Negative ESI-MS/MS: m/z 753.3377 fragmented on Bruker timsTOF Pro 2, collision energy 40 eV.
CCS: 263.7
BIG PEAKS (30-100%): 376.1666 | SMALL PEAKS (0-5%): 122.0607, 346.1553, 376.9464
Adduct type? [2M-H]-
Molecular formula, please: C22H23N3O3
Proposed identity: (2S,3S)-2-(1-benzyl-1H-pyrazol-4-yl)-N-(2-hydroxy-4-methylphenyl)oxolane-3-carboxamide
Structure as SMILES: Cc1ccc(NC(=O)C2CCOC2c2cnn(Cc3ccccc3)c2)c(O)c1
